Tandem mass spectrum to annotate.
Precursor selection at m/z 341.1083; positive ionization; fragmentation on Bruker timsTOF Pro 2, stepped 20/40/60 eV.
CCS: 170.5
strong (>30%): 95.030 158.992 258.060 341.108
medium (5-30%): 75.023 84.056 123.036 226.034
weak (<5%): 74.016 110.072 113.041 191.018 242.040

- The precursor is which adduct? [M+H]+
- Calculate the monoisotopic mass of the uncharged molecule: 340.1005
- Determine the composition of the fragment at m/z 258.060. C11H13FNO3S+
- Which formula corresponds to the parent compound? C14H17FN4O3S
- Index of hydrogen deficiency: 8
- Functional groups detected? methoxy, sulfonamide, benzene ring, pyrrolidine, aryl fluoride
- Molecular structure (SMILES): COC1CC(c2nncn2C)N(S(=O)(=O)c2ccc(F)cc2)C1
